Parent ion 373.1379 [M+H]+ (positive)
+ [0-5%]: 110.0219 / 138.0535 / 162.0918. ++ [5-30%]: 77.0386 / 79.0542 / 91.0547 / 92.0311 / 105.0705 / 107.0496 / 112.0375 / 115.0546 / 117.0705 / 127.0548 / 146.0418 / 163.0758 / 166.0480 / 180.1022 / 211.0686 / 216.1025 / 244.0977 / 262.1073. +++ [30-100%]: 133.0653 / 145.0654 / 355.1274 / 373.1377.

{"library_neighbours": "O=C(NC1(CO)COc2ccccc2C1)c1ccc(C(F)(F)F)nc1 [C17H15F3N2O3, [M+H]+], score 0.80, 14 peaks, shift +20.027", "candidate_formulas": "C17H19F3N2O4 (+2.5 ppm), C17H20ClF3N4 (-6.0 ppm), C15H27F2O4PS (-7.9 ppm), C13H15F3N8O2 (+9.7 ppm); 105 CHNOPSFCl formulas within 10 ppm", "formula": "C17H19F3N2O4", "rdbe": "8", "groups": "amide, lactam, alcohol, benzene ring, trifluoromethyl", "name": "N-[3-(hydroxymethyl)-3,4-dihydro-2H-1-benzopyran-3-yl]-5-oxo-1-(2,2,2-trifluoroethyl)pyrrolidine-3-carboxamide", "smiles": "O=C(NC1(CO)COc2ccccc2C1)C1CC(=O)N(CC(F)(F)F)C1", "instrument": "Bruker timsTOF Pro 2", "collision_energy": "20/40/60 eV combined", "ccs": "173.7"}
